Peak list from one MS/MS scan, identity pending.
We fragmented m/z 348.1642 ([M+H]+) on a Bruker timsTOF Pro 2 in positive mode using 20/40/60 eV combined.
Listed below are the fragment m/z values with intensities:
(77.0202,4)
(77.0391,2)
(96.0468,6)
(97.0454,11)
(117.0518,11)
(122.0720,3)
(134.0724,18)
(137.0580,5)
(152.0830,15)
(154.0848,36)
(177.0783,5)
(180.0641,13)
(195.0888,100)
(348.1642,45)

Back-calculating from [M+H]+, 348.1642 - 1.0073 yields a neutral mass of 347.1569 Da.
Accurate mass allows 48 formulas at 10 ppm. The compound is C14H20F3N5O2 (0.0 ppm, 6 rings plus double bonds).
Key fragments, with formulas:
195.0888 C8H11N4O2+, loss of C6H10F3N
180.0641 C7H9F3NO+, loss of C7H12N4O
154.0848 C6H11F3N+, loss of C8H10N4O2
137.0580 C6H8F3+, loss of C8H13N5O2
117.0518 C6H7F2+, loss of C8H14FN5O2
Substructure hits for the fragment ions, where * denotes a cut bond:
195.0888 *C(=O)NCc1nnc(C2CCCO2)[nH]1
180.0641 *C(=O)N1CCCC(C(F)(F)F)C1
154.0848 *N1CCCC(C(F)(F)F)C1
137.0580 *CCCC(C*)C(F)(F)F
Formula C14H20F3N5O2 - structure O=C(NCc1nnc(C2CCCO2)[nH]1)N1CCCC(C(F)(F)F)C1.
